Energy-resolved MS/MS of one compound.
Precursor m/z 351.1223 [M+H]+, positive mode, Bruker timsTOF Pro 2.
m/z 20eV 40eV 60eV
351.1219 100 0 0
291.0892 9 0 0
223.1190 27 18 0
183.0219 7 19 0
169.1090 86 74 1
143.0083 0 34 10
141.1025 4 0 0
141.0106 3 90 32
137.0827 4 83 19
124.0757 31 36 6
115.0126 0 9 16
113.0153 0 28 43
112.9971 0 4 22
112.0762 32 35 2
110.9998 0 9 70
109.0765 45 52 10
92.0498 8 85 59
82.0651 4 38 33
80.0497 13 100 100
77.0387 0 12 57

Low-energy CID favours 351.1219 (C16H20ClN4O3+), whereas high-energy CID favours 80.0497 (C5H6N+).
What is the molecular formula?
C16H19ClN4O3
Top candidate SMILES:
n1nc(C2CN(C(=O)CCOc3ccccc3Cl)CC2OC)c[nH]1
